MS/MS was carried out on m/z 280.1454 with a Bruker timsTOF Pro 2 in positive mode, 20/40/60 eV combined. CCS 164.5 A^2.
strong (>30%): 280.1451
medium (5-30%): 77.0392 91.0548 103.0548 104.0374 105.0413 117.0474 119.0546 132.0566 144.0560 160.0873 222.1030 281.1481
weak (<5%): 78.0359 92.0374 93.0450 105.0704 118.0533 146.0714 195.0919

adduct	[M+H]+
formula	C17H17N3O
smiles	CC1COC(c2ccccc2)CN1c1ccc(C#N)nc1
name	5-(5-methyl-2-phenylmorpholin-4-yl)pyridine-2-carbonitrile
